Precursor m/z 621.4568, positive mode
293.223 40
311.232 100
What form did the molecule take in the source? [2M+H]+
So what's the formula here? C17H30N2O3
Output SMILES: CCC1(O)CCC(NC(=O)N2CCC3(CCCOC3)C2)CC1
Name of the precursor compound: N-(4-ethyl-4-hydroxycyclohexyl)-7-oxa-2-azaspiro[4.5]decane-2-carboxamide
MS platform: Bruker timsTOF Pro 2
Which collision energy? 20 eV
CCS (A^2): 261.0
